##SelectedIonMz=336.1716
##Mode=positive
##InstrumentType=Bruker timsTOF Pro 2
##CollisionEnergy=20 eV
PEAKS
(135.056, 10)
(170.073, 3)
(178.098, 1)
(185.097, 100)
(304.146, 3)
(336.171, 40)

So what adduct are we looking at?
[M+H]+
What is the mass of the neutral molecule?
335.1634
Best-matching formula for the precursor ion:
C20H22N3O2+
What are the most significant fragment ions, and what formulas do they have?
185.097 C13H13O+; 135.056 C7H7N2O+
Suggest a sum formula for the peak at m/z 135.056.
C7H7N2O+
Lost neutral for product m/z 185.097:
C7H9N3O
Which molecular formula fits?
C20H21N3O2
Sum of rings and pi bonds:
12
Q: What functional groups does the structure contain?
amide, methoxy, benzene ring, pyrazole
Suggested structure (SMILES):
COc1ccc2ccccc2c1CCNC(=O)c1cc2n(n1)CCC2
